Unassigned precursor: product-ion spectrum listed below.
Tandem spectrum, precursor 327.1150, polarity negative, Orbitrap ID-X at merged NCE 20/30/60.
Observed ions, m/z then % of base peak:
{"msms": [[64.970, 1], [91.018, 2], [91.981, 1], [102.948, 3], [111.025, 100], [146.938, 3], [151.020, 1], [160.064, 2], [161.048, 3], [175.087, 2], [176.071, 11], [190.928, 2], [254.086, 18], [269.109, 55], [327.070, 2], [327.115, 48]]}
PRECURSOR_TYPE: [M-H]-
Neutral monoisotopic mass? 328.1223
Precursor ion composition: C18H16FN2O3-
What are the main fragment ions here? 269.109 C16H14FN2O-, 254.086 C15H11FN2O-, 176.071 C10H10NO2-, 161.048 C9H7NO2-, 111.025 C6H4FO-
Formula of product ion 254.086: C15H11FN2O-
Assign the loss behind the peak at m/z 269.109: C2H2O2
Molecular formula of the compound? C18H17FN2O3
Double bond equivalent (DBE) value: 11
Does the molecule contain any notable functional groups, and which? amide; lactam; benzene ring; aryl fluoride
SMILES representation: CN1C(=O)CCc2cc(NC(=O)COc3ccc(F)cc3)ccc21
